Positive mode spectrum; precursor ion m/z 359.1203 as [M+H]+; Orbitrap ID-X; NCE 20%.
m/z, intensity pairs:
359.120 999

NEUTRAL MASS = 358.1140
FORMULA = C22H18N2OS
